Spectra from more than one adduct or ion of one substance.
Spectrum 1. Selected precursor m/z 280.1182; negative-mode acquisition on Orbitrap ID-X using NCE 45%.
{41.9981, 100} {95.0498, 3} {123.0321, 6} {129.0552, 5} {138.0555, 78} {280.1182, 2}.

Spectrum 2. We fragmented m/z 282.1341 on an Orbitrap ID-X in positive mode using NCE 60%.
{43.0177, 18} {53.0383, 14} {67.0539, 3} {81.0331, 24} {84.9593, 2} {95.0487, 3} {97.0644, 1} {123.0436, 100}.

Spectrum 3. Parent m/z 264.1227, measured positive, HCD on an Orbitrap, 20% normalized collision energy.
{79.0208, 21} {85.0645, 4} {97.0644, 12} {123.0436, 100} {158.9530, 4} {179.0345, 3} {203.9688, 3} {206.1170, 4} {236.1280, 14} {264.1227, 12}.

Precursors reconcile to 281.1255 from 280.1182 as [M-H]-; 281.1268 from 282.1341 as [M+H]+; 281.1260 from 264.1227 as [M+H-H2O]+.
Q: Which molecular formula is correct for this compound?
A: C14H19NO5
Q: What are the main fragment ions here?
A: from the [M+H-H2O]+ precursor, 236.1280 C13H18NO3+, 206.1170 C12H16NO2+, 123.0436 C7H7O2+, 97.0644 C6H9O+, 85.0645 C5H9O+
Q: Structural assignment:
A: Cc1cc(C(=O)NCC2(C(=O)O)CCOCC2)c(C)o1
